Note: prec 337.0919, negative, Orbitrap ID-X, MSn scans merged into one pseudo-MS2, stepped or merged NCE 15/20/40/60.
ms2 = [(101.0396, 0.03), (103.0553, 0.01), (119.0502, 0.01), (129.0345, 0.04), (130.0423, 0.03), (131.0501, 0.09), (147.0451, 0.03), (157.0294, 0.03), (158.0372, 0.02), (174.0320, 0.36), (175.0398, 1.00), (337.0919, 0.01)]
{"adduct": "[M-H]-", "neutral_mass": "338.1002", "candidate_formulas": "C15H13F3N4O2 (+0.3 ppm), C20H16ClFN2 (+1.7 ppm), C16H18O8 (-2.9 ppm), C12H14F4N4O3 (-3.0 ppm), C13H18F3N2O3P (-4.5 ppm); 43 CHNOPSFCl formulas within 5 ppm", "formula": "C16H18O8", "fragments": "175.0398 C10H7O3-, 174.0320 C10H6O3-, 147.0451 C9H7O2-, 131.0501 C9H7O-, 129.0345 C9H5O-", "neutral_losses": "C6H10O5 (an anhydrohexose) to 175.0398", "np_class": "Polyketides / Naphthalenes / Naphthalenes and derivatives", "groups": "phenol, alcohol, glycoside, benzene ring", "name": "alpha-Hydrojuglone 4-glucoside", "smiles": "c1ccc2c(O)ccc(OC3OC(CO)C(O)C(O)C3O)c2c1O"}
